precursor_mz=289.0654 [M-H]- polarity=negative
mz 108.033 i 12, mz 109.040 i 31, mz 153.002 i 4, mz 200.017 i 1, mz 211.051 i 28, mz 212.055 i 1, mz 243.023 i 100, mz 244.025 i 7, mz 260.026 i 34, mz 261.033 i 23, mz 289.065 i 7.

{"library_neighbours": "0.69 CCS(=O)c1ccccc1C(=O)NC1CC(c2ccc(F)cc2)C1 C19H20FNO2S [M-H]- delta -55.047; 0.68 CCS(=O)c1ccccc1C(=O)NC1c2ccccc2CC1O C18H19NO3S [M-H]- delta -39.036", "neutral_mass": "290.0725", "candidate_formulas": "C14H14N2O3S (+0.6 ppm), C10H13F2N4O2P (-6.0 ppm), C11H13ClF2N4O (-6.6 ppm), C14H14F4S (-8.8 ppm), C13H17Cl2FN2 (-9.0 ppm); 57 CHNOPSFCl formulas within 10 ppm", "formula": "C14H14N2O3S", "neutral_losses": "C2H4 (ethylene) to 261.033", "smiles": "CCS(=O)c1ccccc1C(=O)Nc1ncccc1O", "instrument": "Bruker timsTOF Pro 2", "collision_energy": "20 eV", "ccs": "161.3"}
